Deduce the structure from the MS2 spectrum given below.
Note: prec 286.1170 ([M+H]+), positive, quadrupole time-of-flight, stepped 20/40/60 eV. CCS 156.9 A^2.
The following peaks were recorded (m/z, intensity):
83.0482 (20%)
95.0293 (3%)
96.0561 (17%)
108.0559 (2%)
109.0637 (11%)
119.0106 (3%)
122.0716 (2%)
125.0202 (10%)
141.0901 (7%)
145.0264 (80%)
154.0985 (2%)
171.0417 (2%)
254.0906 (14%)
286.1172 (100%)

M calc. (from [M+H]+): 286.1170 - 1.0073 = 285.1097 Da
Taking C13H14F3N3O from the 29 candidates at 10 ppm (+2.9 ppm error, RDBE 7).
Working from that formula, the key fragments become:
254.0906 C12H11F3N3+, loss of methanol (CH4O)
145.0264 C7H4F3+, loss of C6H11N3O
125.0202 C7H3F2+, loss of C6H12FN3O
96.0561 C4H6N3+, loss of C9H9F3O
95.0293 C6H4F+, loss of C7H11F2N3O
Bond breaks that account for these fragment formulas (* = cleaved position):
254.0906 *CCn1ccc(NCc2cc(F)c(F)c(F)c2)n1
145.0264 *Cc1cc(F)c(F)c(F)c1
Conclusion: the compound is COCCn1ccc(NCc2cc(F)c(F)c(F)c2)n1, formula C13H14F3N3O.
